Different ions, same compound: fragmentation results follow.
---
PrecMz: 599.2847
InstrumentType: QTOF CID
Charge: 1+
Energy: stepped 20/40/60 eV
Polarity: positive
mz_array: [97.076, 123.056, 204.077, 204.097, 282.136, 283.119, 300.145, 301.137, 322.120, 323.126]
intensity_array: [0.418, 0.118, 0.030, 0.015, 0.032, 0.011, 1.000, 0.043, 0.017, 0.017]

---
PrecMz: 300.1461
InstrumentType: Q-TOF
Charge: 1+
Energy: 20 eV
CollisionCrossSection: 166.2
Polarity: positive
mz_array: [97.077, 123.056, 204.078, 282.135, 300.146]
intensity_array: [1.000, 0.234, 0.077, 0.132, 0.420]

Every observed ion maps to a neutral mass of 299.1387 from 599.2847 as [2M+H]+; 299.1388 from 300.1461 as [M+H]+.
formula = C15H17N5O2
fragments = from the [M+H]+ precursor, 282.135 C15H16N5O+, 204.078 C10H10N3O2+, 123.056 C6H7N2O+, 97.077 C5H9N2+
smiles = N(C(=O)c1cnn(C)c1C)c1cccc(N2CCNC2=O)c1
